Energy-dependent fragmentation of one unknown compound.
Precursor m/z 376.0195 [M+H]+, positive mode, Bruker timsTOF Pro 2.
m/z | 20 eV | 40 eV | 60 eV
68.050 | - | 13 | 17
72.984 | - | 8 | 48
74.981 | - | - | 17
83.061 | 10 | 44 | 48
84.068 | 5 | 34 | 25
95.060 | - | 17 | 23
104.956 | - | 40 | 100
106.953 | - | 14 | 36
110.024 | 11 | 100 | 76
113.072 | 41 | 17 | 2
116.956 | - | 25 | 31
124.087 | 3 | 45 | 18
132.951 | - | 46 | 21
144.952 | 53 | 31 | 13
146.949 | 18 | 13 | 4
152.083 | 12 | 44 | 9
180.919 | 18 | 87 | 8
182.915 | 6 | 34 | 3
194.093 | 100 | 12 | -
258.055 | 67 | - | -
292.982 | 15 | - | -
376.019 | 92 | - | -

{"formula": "C13H14ClN3O4S2", "smiles": "Cc1cc(C(=O)N2CCN(S(=O)(=O)c3ccc(Cl)s3)CC2)no1"}
